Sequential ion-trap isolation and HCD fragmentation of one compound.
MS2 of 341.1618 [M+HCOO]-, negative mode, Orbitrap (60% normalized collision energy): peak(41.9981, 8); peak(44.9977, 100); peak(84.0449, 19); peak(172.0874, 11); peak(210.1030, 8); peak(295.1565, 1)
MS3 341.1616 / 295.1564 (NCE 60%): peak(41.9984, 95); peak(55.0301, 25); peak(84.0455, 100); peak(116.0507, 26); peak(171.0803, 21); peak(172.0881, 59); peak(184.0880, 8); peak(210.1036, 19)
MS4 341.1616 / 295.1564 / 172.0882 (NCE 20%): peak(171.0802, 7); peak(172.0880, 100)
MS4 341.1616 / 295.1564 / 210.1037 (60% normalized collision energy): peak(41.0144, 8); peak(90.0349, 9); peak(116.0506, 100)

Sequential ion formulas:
C18H21N4O3-, minus CH2O2 gives C17H19N4O-, minus C7H9NO gives C10H10N3-
C18H21N4O3-, minus CH2O2 gives C17H19N4O-, minus C4H7NO gives C13H12N3-
What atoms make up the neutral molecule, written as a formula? C17H20N4O
Structure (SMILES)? O=C(NC1CCc2nnc(Cc3ccccc3)n2C1)C1CC1
